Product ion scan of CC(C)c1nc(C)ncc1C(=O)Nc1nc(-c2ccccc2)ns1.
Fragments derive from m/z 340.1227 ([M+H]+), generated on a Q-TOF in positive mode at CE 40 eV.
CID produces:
- dominant: 163.0873 [C9H11N2O+]	178.0441 [C8H8N3S+]	94.0659	136.0222
- intermediate: 122.0609	135.0925 [C8H11N2+]	145.0766 [C9H9N2+]
- minor: 118.0661 [C8H8N+]
CCS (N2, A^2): 188.3
